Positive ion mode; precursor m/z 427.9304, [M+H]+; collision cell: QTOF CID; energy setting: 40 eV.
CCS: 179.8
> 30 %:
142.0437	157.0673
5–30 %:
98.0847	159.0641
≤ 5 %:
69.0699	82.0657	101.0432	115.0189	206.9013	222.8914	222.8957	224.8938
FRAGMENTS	206.9013 C6H2BrClF+, 142.0437 C5H8N3S+
FORMULA	C12H12BrClFN3O2S2
SMILES	CC(C)(C)c1nnc(NS(=O)(=O)c2c(Cl)cc(F)cc2Br)s1
